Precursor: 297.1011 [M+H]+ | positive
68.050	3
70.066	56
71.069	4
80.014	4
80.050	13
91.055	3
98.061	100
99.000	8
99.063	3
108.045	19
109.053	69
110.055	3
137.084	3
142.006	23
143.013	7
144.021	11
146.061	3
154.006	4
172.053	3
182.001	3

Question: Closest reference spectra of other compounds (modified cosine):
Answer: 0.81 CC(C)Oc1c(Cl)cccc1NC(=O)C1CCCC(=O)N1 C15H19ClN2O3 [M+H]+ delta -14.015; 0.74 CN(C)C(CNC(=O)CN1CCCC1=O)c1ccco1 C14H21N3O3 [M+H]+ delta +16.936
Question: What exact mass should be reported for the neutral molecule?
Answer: 296.0928
Question: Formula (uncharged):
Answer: C14H17ClN2O3
Question: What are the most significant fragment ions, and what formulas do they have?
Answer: 144.021 C6H7ClNO+, 142.006 C6H5ClNO+, 108.045 C6H6NO+, 99.000 C5H4Cl+, 98.061 C5H8NO+, 80.050 C5H6N+, 80.014 C4H2NO+, 70.066 C4H8N+
Question: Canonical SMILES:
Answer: CCOc1ccc(NC(=O)C2CCCC(=O)N2)cc1Cl
Question: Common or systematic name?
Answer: (2R)-N-(3-chloro-4-ethoxyphenyl)-6-oxopiperidine-2-carboxamide
Question: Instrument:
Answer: Bruker timsTOF Pro 2
Question: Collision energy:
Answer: 60 eV
Question: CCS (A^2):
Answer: 178.0
